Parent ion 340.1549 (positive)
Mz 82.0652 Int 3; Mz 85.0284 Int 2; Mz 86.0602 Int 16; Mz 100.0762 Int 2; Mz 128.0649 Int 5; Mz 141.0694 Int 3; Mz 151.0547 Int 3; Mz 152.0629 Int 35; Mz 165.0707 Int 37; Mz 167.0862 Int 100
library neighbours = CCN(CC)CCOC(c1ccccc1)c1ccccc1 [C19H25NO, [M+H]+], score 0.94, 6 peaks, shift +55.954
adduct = [M+H]+
formula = C20H21NO4
smiles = O=C(O)CC1CN(C(=O)Cc2ccc(-c3ccccc3)cc2)CCO1
instrument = Bruker timsTOF Pro 2
collision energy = 60 eV
ccs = 186.8
